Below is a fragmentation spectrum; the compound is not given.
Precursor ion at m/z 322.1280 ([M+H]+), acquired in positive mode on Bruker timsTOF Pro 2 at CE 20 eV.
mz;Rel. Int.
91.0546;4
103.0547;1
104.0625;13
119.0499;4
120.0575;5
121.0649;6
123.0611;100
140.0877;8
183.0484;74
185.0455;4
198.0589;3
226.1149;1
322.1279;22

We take [M+H]+, so the intact neutral weighs 322.1280 - 1.0073 = 321.1207 Da.
Accurate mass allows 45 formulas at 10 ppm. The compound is C17H20FNO2S (+2.6 ppm, 8 rings plus double bonds).
Proposed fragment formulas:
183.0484 C9H11O2S+, loss of C8H10FN
140.0877 C8H11FN+, loss of C9H10O2S
123.0611 C8H8F+, loss of C9H13NO2S
104.0625 C8H8+, loss of C9H13FNO2S
91.0546 C7H7+, loss of C10H14FNO2S; benzyl/tropylium
Annotation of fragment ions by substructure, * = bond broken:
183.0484 *C(CS(C)(=O)=O)c1ccccc1
140.0877 *NCc1ccc(C)c(F)c1
123.0611 *Cc1ccc(C)c(F)c1
Answer: C17H20FNO2S, Cc1ccc(CNC(CS(C)(=O)=O)c2ccccc2)cc1F
